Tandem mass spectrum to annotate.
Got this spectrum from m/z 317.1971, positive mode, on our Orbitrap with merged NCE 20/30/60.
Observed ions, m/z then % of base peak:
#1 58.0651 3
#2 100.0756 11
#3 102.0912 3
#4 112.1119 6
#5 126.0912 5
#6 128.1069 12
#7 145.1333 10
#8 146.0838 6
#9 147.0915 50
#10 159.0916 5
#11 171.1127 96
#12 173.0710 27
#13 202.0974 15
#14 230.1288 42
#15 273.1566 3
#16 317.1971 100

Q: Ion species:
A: [M+H]+
Q: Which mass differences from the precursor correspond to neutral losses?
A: C4H9NO (morpholine) to 230.1288
Q: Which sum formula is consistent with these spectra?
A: C17H24N4O2
Q: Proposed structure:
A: Cn1cc(NC(=O)NCCCN2CCOCC2)c2ccccc21
